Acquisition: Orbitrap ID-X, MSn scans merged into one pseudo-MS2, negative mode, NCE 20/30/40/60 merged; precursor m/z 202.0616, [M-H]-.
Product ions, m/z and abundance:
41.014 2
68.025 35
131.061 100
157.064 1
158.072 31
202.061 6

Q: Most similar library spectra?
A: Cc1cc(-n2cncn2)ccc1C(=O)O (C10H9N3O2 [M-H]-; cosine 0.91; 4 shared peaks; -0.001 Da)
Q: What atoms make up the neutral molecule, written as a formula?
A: C10H9N3O2
Q: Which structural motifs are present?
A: carboxylic acid; benzene ring
Q: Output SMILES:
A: Cc1cc(C(=O)O)ccc1-n1cncn1
Q: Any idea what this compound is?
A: 3-methyl-4-(1H-1,2,4-triazol-1-yl)benzoic acid
